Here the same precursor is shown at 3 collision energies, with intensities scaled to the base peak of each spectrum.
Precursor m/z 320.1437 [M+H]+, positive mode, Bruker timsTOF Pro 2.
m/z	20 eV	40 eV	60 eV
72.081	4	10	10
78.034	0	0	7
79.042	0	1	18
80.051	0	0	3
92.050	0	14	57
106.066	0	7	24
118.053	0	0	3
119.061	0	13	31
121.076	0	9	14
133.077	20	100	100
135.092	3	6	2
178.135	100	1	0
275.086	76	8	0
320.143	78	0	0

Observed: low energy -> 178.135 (C10H16N3+) base peak; high energy -> 133.077 (C8H9N2+) base peak.
Formula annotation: C16H21N3O2S. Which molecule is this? N-[2-(dimethylamino)ethyl]-N-[(pyridin-2-yl)methyl]benzenesulfonamide. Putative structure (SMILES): CN(C)CCN(Cc1ccccn1)S(=O)(=O)c1ccccc1.
